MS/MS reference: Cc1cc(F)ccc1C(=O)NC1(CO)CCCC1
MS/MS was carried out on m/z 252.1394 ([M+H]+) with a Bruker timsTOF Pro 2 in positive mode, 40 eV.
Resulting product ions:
strong (>30%): 109.045 137.040
medium (5-30%): 81.071 83.030 111.061 154.067
weak (<5%): 79.055
